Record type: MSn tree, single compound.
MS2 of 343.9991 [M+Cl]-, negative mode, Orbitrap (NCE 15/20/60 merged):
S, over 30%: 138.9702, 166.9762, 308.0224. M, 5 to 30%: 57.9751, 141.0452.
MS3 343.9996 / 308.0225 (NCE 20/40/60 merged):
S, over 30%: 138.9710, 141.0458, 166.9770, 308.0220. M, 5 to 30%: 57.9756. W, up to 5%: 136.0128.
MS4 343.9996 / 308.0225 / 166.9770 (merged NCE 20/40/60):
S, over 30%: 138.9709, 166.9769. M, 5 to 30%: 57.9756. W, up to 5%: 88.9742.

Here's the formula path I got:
C12H6ClF3N5S-, minus ClH gives C12H5F3N5S-
Formula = C12H6F3N5S
Smiles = FC(F)(F)c1nnc2sc(-c3c[nH]c4ccccc34)nn12
